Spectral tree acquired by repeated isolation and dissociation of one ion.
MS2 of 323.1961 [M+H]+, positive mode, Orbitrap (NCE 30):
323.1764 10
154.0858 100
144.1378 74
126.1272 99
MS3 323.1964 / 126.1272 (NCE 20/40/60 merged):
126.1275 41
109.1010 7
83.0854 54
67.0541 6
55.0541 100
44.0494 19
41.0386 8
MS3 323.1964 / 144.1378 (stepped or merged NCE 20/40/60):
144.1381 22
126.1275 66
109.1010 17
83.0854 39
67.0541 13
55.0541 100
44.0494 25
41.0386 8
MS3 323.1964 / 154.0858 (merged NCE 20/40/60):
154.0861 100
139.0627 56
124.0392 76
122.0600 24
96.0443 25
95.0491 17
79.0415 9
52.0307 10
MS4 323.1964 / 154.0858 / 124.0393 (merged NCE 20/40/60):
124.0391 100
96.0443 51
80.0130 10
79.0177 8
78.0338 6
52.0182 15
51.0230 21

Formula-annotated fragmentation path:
C17H27N2O4+, minus C9H11NO4 gives C8H16N+
C17H27N2O4+, minus C9H9NO3 gives C8H18NO+
C17H27N2O4+, minus C9H15NO2 gives C8H12NO2+, minus C2H6 gives C6H6NO2+
FORMULA	C17H26N2O4
NAME	1-(2-cyclohexyl-2-hydroxyethyl)-3-(2,4-dimethoxyphenyl)urea
SMILES	COc1ccc(NC(=O)NCC(O)C2CCCCC2)c(OC)c1
